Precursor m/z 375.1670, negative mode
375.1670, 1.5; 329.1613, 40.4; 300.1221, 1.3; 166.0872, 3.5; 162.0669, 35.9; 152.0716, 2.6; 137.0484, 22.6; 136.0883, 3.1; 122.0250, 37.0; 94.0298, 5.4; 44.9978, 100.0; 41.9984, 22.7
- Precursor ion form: [M+HCOO]-
- Possible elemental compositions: C15H24F2N4S (-0.5 ppm), C17H22N4O3 (-1.2 ppm), C10H19FN10O2 (+3.5 ppm), C14H28F2O4S (+3.5 ppm), C14H23FN4O4 (-4.7 ppm); 22 CHNOPSFCl formulas within 5 ppm
- Molecular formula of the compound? C17H22N4O3
- Ring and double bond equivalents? 9
- Translate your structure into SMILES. CCOc1ccc(NC(=O)NC2CCc3[nH]ncc3C2)cc1OC
- Instrument: Orbitrap ID-X, MSn scans merged into one pseudo-MS2
- Energy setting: stepped or merged NCE 15/20/40/60
